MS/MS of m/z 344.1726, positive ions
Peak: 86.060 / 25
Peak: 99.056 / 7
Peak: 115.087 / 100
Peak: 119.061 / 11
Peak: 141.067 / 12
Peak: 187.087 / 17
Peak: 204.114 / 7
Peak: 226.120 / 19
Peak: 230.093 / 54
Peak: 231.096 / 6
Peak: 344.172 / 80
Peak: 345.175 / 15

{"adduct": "[M+H]+", "neutral_mass": "343.1644", "candidate_formulas": "C10H27ClN7O2P (+0.3 ppm), C14H30FNO3S2 (+0.6 ppm), C17H21N5O3 (+2.6 ppm), C15H31Cl2NO3 (-8.1 ppm), C10H26N5O6P (+9.5 ppm); 42 CHNOPSFCl formulas within 10 ppm", "formula": "C17H21N5O3", "smiles": "n1c(-c2ccccc2)noc1C(C)CNC(=O)N1CCNC(=O)CC1", "instrument": "Bruker timsTOF Pro 2", "collision_energy": "20 eV", "ccs": "172.0"}
